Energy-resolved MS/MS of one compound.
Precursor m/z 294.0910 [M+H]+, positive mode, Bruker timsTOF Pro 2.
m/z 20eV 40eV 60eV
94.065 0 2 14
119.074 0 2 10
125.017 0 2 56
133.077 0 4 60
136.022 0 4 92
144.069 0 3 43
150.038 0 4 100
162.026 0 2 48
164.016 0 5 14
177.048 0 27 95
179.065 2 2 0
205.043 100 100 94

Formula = C13H15N3O3S
Name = 3-{[2,5-dimethyl-1-(1,3-thiazol-2-yl)-1H-pyrrol-3-yl]formamido}propanoic acid
Smiles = Cc1cc(C(=O)NCCC(=O)O)c(C)n1-c1nccs1
